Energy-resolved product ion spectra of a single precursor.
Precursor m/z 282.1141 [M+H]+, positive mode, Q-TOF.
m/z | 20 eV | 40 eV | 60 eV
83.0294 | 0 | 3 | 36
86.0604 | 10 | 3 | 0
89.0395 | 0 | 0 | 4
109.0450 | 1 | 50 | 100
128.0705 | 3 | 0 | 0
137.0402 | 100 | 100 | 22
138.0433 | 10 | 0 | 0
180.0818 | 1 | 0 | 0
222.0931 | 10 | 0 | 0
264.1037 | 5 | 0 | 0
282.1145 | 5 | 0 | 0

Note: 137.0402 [C8H6FO+] is the top peak at low CE, replaced by 109.0450 [C7H6F+] once the energy is high.
Q: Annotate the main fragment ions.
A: 222.0931 C12H13FNO2+; 137.0402 C8H6FO+; 109.0450 C7H6F+
Q: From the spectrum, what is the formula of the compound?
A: C14H16FNO4
Q: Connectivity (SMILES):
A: Cc1cc(C(=O)N2CCOCC2CC(=O)O)ccc1F
